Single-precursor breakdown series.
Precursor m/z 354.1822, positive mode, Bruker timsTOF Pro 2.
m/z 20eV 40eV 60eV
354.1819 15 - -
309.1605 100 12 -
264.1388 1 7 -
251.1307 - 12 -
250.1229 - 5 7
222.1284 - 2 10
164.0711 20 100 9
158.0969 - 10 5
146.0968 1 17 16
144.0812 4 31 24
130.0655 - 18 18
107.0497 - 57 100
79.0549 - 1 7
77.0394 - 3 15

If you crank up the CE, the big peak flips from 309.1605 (C19H21N2O2+) to 107.0497 (C7H7O+).
{"adduct": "[M+H]+", "fragments": "309.1605 C19H21N2O2+; 251.1307 C17H17NO+; 222.1284 C16H16N+; 164.0711 C9H10NO2+; 158.0969 C11H12N+; 146.0968 C10H12N+; 144.0812 C10H10N+; 130.0655 C9H8N+", "formula": "C20H23N3O3", "smiles": "CC1CC(C(N)=O)c2ccccc2N1Cc1cccc(OCC(N)=O)c1"}
